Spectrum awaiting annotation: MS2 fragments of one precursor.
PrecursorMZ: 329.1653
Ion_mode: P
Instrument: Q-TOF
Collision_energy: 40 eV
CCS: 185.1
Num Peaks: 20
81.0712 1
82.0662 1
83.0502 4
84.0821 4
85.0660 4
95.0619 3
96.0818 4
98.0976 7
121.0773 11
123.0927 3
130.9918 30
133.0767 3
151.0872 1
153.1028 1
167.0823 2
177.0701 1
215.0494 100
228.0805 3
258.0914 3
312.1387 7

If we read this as [M+H]+, the neutral should be 329.1653 - 1.0073 = 328.1580 Da.
Elemental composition C14H24N4O3S (+3.4 ppm, RDBE 5), picked from 41 formulas within 10 ppm.
Identify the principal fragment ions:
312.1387 C14H22N3O3S+, loss of ammonia (H3N)
215.0494 C8H11N2O3S+, loss of C6H14N2
130.9918 C3H3N2O2S+, loss of C11H22N2O
121.0773 C7H9N2+, loss of C7H16N2O3S
98.0976 C6H12N+, loss of C8H13N3O3S
96.0818 C6H10N+, loss of C8H15N3O3S
85.0660 C5H9O+, loss of C9H16N4O2S
84.0821 C5H10N+, loss of C9H15N3O3S; tetrahydropyridinium (piperidine type)
83.0502 C5H7O+, loss of C9H18N4O2S
Pieces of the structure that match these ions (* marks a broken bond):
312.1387 *CC1CCCCN1S(=O)(=O)c1cnn(C2CCOCC2)c1
215.0494 *S(=O)(=O)c1cnn(C2CCOCC2)c1
130.9918 *n1cc(S(*)(=O)=O)cn1
96.0818 *CC1CCCCN1*
Conclusion: 1-(1-{[1-(oxan-4-yl)-1H-pyrazol-4-yl]sulfonyl}piperidin-2-yl)methanamine, C14H24N4O3S, c1(S(=O)(=O)N2CCCCC2CN)cnn(C2CCOCC2)c1.
